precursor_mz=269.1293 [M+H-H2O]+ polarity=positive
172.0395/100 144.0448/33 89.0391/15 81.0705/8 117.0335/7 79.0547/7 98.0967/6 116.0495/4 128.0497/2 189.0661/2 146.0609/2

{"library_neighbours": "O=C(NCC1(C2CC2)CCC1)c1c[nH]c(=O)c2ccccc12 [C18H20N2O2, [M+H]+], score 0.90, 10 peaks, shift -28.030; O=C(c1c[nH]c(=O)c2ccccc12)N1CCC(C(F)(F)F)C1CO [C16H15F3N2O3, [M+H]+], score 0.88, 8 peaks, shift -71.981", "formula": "C16H18N2O3", "smiles": "O=C(NCC1(O)CCCC1)c1c[nH]c(=O)c2ccccc12", "instrument": "Bruker timsTOF Pro 2", "collision_energy": "40 eV", "ccs": "168.4"}
